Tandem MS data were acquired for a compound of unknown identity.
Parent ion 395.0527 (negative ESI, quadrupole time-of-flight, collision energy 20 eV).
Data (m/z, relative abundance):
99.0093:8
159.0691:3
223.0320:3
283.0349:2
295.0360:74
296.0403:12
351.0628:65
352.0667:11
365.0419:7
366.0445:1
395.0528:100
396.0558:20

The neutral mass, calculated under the [M-H]- assumption, is 395.0527 + 1.0073 = 396.0600 Da.
The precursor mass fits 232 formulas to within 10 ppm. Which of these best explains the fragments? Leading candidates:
C12H12N8O6S -0.2 ppm, 84%
C19H12N2O8 +1.5 ppm, 84%
C17H14F2N2O5S +2.1 ppm, 84%
Both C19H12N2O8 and C17H14F2N2O5S rationalize the MS/MS pattern to the same extent, and the correct formula is C17H14F2N2O5S (+2.1 ppm, RDBE 11).
Subformula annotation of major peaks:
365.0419 C16H11F2N2O4S-, loss of formaldehyde (CH2O)
351.0628 C16H13F2N2O3S-, loss of carbon dioxide (CO2)
159.0691 C10H9NO-, loss of C7H4F2NO4S
99.0093 C4H3O3-, loss of C13H10F2N2O2S
Fragment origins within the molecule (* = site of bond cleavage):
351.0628 *C1CC(=O)N(c2ccc(S(=O)(=O)Nc3ccc(F)cc3F)cc2)C1
159.0691 *c1ccc(N2CC(*)CC2=O)cc1
99.0093 *C(=O)CC(*)C(=O)O
The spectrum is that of 1-{4-[(2,4-difluorophenyl)sulfamoyl]phenyl}-5-oxopyrrolidine-3-carboxylic acid, C17H14F2N2O5S, SMILES O=C(O)C1CC(=O)N(c2ccc(S(=O)(=O)Nc3ccc(F)cc3F)cc2)C1.
